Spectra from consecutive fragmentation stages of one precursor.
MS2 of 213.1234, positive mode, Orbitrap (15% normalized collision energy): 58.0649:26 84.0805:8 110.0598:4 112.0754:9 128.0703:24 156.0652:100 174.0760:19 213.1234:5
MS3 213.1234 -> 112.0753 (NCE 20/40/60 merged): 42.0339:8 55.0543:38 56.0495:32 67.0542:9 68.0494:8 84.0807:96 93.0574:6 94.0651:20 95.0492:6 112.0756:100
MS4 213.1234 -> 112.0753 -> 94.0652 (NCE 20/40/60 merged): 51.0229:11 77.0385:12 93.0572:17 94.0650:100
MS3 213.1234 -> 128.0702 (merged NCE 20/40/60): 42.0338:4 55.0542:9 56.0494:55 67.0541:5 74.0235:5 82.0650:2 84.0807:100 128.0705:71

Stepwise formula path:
C10H17N2O3+ -(C4H7NO2)-> C6H10NO+ -(H2O)-> C6H8N+
C10H17N2O3+ -(C4H7NO)-> C6H10NO2+
{"adduct": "[M+H]+", "formula": "C10H16N2O3", "smiles": "O=C(O)C1CCN(C(=O)NC2CC2)CC1"}
